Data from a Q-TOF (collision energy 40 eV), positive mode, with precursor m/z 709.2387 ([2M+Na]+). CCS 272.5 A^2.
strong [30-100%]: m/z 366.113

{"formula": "C17H15F2N5O"}
